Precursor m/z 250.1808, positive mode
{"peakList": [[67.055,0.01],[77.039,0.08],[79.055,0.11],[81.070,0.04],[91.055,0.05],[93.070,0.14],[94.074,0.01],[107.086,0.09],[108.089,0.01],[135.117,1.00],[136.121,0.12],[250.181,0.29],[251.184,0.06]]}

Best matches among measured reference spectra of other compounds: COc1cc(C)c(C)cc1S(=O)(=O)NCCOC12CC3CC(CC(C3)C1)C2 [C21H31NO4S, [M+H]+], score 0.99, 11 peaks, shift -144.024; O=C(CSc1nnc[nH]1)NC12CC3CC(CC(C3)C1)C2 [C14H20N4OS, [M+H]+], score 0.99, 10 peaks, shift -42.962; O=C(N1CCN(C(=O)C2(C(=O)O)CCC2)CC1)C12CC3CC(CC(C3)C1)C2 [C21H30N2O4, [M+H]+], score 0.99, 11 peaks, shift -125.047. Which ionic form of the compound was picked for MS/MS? [M+H]+. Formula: C15H23NO2. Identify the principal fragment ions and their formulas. 135.117 C10H15+; 107.086 C8H11+; 93.070 C7H9+; 81.070 C6H9+; 79.055 C6H7+. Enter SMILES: O=C(NC12CC3CC(CC(C3)C1)C2)C1CCCO1. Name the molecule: N-(adamantan-1-yl)oxolane-2-carboxamide. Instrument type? Bruker timsTOF Pro 2. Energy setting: stepped 20/40/60 eV. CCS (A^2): 160.0.
